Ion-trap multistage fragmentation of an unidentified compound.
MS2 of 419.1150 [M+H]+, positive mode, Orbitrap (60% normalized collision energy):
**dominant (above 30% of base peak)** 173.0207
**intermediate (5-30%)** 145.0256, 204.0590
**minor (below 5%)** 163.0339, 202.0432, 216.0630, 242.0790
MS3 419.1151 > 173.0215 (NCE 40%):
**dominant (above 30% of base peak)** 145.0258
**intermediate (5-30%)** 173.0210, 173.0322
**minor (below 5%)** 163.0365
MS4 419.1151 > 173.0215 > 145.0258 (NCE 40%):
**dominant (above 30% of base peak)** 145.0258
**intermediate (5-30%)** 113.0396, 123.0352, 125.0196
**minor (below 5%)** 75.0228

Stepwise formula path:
C20H18F3N4OS+ -(C12H14N4S)-> C8H4F3O+ -(CO)-> C7H4F3+
Top-ranked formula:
C20H17F3N4OS
Tentative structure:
C1CN(C(=O)c2ccc(C(F)(F)F)cc2)CCN1c1ccc(-c2cccs2)nn1
